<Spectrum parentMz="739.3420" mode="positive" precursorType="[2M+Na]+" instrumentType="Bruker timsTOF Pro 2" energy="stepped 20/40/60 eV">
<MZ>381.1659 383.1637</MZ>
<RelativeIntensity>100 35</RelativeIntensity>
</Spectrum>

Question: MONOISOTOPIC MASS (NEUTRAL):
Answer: 358.1772
Question: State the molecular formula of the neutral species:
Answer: C16H27ClN4O3
